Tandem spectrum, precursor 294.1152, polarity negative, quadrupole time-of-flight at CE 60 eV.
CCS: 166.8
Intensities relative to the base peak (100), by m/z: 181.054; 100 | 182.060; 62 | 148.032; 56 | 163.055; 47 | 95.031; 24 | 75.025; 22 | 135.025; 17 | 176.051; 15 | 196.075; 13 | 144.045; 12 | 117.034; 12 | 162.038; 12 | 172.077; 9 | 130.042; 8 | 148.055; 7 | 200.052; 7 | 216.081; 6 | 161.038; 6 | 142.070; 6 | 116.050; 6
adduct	[M-H]-
formula	C15H18FNO4
smiles	COC(C)(C(=O)N1CCCC1C(=O)O)c1ccccc1F
